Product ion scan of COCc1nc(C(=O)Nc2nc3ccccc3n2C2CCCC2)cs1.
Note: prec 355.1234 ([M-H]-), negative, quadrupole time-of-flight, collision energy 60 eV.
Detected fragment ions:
ABUNDANT: [158.036]
LESS ABUNDANT: [128.017 132.056 142.041 209.047 213.037]
LOW ABUNDANCE: [155.048 156.056 187.020 194.061 241.018 244.055]
Ion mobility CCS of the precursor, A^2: 186.4
